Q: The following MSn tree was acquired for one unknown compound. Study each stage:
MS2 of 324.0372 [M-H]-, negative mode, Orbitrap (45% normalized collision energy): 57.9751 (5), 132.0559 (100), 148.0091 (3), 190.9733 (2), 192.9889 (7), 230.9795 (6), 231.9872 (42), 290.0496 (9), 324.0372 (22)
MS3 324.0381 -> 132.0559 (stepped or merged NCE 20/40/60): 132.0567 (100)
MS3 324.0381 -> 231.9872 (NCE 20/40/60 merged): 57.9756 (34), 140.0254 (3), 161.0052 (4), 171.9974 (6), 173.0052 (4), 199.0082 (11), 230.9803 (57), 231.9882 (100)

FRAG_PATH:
C15H10N5S2- -(C6H6N)-> C9H4N4S2-
What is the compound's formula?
C15H11N5S2
Which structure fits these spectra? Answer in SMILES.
Cc1ccncc1Nc1nc(-c2ccc3nsnc3c2)cs1
